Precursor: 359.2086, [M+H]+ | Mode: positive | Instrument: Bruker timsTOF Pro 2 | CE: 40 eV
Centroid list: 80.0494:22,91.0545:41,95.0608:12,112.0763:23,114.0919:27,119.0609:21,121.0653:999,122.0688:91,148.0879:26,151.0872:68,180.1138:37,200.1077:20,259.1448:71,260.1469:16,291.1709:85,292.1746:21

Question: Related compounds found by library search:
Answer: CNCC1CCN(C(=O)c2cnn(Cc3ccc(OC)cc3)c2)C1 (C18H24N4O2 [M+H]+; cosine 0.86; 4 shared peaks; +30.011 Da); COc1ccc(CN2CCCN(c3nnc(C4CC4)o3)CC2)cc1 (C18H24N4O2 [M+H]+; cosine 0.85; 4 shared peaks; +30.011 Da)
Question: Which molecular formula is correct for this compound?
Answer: C19H26N4O3
Question: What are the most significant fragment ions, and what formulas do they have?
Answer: 291.1709 C16H23N2O3+; 259.1448 C15H19N2O2+; 180.1138 C9H14N3O+; 151.0872 C8H11N2O+; 121.0653 C8H9O+; 91.0545 C7H7+
Question: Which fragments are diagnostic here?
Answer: 91.0545 = benzyl/tropylium
Question: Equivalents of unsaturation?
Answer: 9
Question: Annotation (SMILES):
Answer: COc1cccc(CN(C)C(=O)CN2CC(OC)CC2c2ncc[nH]2)c1
Question: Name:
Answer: 2-[(4R)-2-(1H-imidazol-2-yl)-4-methoxypyrrolidin-1-yl]-N-[(3-methoxyphenyl)methyl]-N-methylacetamide
